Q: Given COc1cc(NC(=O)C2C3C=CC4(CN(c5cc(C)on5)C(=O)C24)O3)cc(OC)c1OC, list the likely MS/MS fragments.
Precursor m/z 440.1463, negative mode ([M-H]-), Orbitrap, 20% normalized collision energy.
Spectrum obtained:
44.9977 4
82.0291 25
96.0322 100
167.0576 4
177.0659 54
213.0653 4
231.0762 16
440.1445 3 [C22H22N3O7-]
